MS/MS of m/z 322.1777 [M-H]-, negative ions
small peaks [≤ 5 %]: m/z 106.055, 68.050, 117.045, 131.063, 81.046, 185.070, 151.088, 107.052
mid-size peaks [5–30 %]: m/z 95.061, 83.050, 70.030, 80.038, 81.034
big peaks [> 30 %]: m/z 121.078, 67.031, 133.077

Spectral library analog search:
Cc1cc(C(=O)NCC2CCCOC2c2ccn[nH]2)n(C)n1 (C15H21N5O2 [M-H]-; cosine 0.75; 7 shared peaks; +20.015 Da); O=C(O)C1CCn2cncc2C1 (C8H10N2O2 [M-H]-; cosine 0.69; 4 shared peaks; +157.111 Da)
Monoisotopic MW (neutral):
323.1845
Give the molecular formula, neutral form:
C16H25N3O4
Can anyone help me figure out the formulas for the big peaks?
133.077 C8H9N2-; 121.078 C7H9N2-; 95.061 C5H7N2-; 83.050 C5H7O-; 81.034 C5H5O-; 80.038 C4H4N2-; 70.030 C3H4NO-; 67.031 C3H3N2-
Which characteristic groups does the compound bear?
amide; alcohol; pyrazole
Report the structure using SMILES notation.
CCn1nccc1C1OCCCC1CNC(=O)C1(CO)COC1
Instrument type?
Bruker timsTOF Pro 2
Collision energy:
60 eV
Collision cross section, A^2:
176.9
